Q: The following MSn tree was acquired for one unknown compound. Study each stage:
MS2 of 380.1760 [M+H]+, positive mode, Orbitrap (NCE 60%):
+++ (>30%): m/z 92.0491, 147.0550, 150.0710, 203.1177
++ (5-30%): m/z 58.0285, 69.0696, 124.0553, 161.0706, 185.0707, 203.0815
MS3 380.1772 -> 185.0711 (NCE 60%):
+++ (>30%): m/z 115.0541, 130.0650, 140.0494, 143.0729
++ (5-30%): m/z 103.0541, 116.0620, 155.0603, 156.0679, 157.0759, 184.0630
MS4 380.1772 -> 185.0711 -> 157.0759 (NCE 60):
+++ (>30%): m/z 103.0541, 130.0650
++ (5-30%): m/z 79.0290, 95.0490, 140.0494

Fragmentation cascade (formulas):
C22H23FN3O2+ -(C11H14FNO)-> C11H9N2O+ -(CO)-> C10H9N2+
FORMULA	C22H22FN3O2
SMILES	c1(F)cccc2c1C1(CCC1)CN2C(=O)CCCc1ccc2[nH]c(=O)[nH]c2c1
